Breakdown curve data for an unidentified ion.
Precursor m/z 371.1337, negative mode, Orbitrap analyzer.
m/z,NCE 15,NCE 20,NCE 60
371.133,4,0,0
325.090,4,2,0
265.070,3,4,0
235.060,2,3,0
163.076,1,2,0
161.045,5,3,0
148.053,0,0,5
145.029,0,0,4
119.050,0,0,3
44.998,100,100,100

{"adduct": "[M+HCOO]-", "fragments": "44.998 CHO2-", "formula": "C16H22O7", "np_class": "Shikimates and Phenylpropanoids; Phenylpropanoids (C6-C3)", "name": "Eugenyl glucoside", "smiles": "C=CCc1ccc(OC2OC(CO)C(O)C(O)C2O)c(OC)c1"}
